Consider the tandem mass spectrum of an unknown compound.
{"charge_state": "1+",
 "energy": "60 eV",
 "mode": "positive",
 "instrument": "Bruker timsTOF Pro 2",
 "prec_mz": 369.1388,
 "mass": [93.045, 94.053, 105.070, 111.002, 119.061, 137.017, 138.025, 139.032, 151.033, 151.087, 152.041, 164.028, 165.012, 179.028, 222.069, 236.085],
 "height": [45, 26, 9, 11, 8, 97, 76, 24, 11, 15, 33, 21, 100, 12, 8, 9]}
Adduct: [M+H]+
Formula: C19H20N4O2S
Smiles: n1ccn2c(C)c(C(=O)N3CCCNC(=O)C3Cc3ccccc3)sc12
Name: 3-benzyl-4-{3-methylimidazo[2,1-b][1,3]thiazole-2-carbonyl}-1,4-diazepan-2-one
